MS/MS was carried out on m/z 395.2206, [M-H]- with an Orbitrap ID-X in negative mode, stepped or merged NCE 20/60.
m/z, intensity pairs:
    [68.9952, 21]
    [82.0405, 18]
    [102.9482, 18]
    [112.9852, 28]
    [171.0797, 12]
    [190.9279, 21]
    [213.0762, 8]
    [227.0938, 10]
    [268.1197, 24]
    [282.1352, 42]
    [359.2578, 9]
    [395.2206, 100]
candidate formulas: C21H28N6O2 (+1.3 ppm), C18H29FN6O3 (-1.6 ppm), C19H41O2PS2 (-1.7 ppm); 30 CHNOPSFCl formulas within 5 ppm
formula: C21H28N6O2
fragments: 282.1352 C15H16N5O-, 268.1197 C14H14N5O-, 227.0938 C12H11N4O-, 171.0797 C10H9N3-
rdbe: 11
smiles: C1CN(C(=O)c2ccc3c(NC)ncnc3c2)CCN1CC(=O)N1CCCCC1
